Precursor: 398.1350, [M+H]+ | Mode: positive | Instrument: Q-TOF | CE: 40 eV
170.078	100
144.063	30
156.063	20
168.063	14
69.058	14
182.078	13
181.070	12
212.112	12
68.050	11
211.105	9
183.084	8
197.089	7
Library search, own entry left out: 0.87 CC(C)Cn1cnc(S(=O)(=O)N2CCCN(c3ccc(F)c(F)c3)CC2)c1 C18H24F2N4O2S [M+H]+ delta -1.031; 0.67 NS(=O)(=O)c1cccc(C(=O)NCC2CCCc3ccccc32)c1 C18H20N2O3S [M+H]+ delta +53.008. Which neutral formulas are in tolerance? C13H24F5N3OS2 (-0.9 ppm), C18H21F2N3O3S (+1.4 ppm), C12H24Cl2F3N5O2 (+4.6 ppm), C13H24FN5O4S2 (+5.9 ppm), C10H20ClF4N7O3 (+6.3 ppm); 142 CHNOPSFCl formulas within 10 ppm. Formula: C18H21F2N3O3S. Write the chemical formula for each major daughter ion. 170.078 C9H10F2N+, 156.063 C8H8F2N+, 144.063 C7H8F2N+. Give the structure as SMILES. CCOc1ccc(S(=O)(=O)N2CCCN(c3ccc(F)c(F)c3)CC2)cn1.
